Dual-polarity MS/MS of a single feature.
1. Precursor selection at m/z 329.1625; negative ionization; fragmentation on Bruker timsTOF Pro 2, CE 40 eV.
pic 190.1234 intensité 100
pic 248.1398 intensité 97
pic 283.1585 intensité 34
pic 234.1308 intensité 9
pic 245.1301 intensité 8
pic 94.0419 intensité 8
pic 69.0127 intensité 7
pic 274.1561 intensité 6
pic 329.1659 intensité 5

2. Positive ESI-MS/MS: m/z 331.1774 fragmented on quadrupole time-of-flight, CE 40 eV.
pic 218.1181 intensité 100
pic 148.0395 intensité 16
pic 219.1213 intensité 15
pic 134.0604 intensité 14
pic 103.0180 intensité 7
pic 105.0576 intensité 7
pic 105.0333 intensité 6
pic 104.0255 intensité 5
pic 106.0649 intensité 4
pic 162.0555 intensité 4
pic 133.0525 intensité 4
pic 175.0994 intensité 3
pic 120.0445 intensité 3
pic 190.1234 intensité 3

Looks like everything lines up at 330.1698 from 329.1625 as [M-H]-, 330.1701 from 331.1774 as [M+H]+ neutral.
{"formula": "C17H22N4O3", "fragments": "from the [M-H]- precursor, 283.1585 C16H19N4O-, 245.1301 C14H17N2O2-, 190.1234 C12H16NO-, 94.0419 C4H4N3-", "smiles": "c1(CCNC(=O)c2ccc(C(=O)NCC(C)(C)C)cc2)ncon1", "name": "N1-(2,2-dimethylpropyl)-N4-[2-(1,2,4-oxadiazol-3-yl)ethyl]benzene-1,4-dicarboxamide"}
